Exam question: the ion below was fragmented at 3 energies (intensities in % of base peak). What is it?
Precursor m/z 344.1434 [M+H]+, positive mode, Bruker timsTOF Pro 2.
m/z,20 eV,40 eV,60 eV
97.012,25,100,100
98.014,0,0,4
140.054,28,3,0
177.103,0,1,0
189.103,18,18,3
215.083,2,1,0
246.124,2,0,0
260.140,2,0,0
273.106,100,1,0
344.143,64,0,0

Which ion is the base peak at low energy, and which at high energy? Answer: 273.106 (C15H17N2OS+) and 97.012 (C5H5S+), respectively.
fragments	273.106 C15H17N2OS+; 189.103 C11H13N2O+; 140.054 C7H10NS+; 97.012 C5H5S+
formula	C18H21N3O2S
smiles	CN(CC(=O)Nc1cccc(N2CCCC2=O)c1)Cc1ccsc1
